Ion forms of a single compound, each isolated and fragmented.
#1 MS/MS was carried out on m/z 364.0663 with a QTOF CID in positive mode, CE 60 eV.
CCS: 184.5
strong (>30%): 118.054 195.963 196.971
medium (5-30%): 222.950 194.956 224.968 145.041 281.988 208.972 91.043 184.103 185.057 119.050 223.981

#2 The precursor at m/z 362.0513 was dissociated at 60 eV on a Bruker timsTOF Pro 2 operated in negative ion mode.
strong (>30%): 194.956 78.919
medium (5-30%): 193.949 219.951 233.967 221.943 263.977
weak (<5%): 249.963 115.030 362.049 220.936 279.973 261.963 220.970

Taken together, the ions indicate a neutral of 363.0590 from 364.0663 as [M+H]+, 363.0586 from 362.0513 as [M-H]-.
Which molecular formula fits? C16H18BrN3O2. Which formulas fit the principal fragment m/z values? from the [M+H]+ precursor, 222.950 C8H4BrN2O+; 196.971 C7H6BrN2+; 195.963 C7H5BrN2+; 194.956 C7H4BrN2+; 118.054 C7H6N2+. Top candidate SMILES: O=C(c1c[nH]c2ncc(Br)cc12)N1CCOCC12CCCC2. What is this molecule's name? 6-{5-bromo-1H-pyrrolo[2,3-b]pyridine-3-carbonyl}-9-oxa-6-azaspiro[4.5]decane.
